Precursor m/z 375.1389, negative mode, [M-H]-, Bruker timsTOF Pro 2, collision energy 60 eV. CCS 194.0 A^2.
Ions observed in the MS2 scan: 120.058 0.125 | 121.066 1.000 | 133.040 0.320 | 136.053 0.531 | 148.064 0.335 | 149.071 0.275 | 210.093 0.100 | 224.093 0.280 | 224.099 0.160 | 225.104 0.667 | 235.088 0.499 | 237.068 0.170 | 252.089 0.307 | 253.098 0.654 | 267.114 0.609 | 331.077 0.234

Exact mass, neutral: 376.1457. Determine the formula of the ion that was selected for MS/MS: C19H23N2O4S-. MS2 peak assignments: 148.064 C8H8N2O-, 133.040 C7H5N2O-, 121.066 C8H9O-. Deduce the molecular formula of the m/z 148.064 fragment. C8H8N2O-. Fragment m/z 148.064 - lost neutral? C11H15O3S. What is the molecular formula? C19H24N2O4S. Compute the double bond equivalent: 9. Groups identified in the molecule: amide, aniline nitrogen, sulfonamide, benzene ring. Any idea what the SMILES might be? CCCOc1cc(C)c(C)cc1S(=O)(=O)Nc1ccc(NC(C)=O)cc1. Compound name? N-[4-(4,5-dimethyl-2-propoxybenzenesulfonamido)phenyl]acetamide.
